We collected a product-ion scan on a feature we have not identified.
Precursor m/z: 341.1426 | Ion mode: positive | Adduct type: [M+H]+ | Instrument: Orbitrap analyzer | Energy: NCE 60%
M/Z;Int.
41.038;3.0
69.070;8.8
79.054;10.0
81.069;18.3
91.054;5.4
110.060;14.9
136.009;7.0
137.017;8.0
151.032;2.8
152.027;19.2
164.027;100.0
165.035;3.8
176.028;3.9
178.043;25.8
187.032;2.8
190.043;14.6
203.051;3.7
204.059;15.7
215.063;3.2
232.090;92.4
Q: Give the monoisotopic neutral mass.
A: 340.1358
Q: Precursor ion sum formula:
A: C18H21N4OS+
Q: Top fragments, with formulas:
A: 232.090 C12H14N3S+, 204.059 C10H10N3S+, 190.043 C9H8N3S+, 178.043 C8H8N3S+, 164.027 C7H6N3S+, 152.027 C6H6N3S+, 110.060 C6H8NO+, 81.069 C6H9+
Q: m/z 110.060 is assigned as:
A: C6H8NO+
Q: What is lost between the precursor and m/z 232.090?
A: C6H7NO
Q: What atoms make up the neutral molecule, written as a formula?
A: C18H20N4OS
Q: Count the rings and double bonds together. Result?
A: 11
Q: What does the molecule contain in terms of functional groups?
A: pyridine; piperidine; thiazole
Q: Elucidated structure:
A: Cc1cnccc1OCC1CCN(c2nc3cnccc3s2)CC1
